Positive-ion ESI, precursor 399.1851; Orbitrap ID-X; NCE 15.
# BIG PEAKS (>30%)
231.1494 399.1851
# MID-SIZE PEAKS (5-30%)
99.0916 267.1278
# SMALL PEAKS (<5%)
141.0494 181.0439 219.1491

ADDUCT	[M+H]+
CANDIDATE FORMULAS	C21H26N4O2S (+0.4 ppm), C18H30ClF3N2S (+2.0 ppm), C19H31N2O3PS (-3.7 ppm), C12H26N6O9 (+4.3 ppm); 50 CHNOPSFCl formulas within 5 ppm
FORMULA	C21H26N4O2S
SMILES	Cc1ccc(CC(=O)N2CCN(CC(=O)Nc3nc4c(s3)CCC4)CC2)cc1
